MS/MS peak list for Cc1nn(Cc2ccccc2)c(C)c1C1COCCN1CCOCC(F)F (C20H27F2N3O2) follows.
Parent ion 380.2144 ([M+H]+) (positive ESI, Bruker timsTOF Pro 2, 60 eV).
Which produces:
+++ 30-100% at m/z 91.0543.
++ 5-30% at m/z 152.0882.
+ 0-5% at m/z 109.0764 / 70.0652 / 65.0388.
CCS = 185.5
